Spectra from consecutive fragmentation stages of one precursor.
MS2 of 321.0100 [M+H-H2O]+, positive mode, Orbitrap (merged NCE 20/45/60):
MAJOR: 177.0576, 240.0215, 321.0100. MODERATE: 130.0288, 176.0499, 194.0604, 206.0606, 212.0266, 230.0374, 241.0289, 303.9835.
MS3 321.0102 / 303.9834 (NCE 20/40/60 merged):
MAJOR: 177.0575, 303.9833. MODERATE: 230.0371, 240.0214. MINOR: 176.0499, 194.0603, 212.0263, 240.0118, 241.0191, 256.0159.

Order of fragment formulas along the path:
C14H10ClN2O3S+, minus H3N gives C14H7ClNO3S+
Q: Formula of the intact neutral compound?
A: C14H11ClN2O4S
Q: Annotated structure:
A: c1(S(N)(=O)=O)cc(C2(O)NC(=O)c3ccccc32)ccc1Cl
Q: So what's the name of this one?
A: chlorthalidone
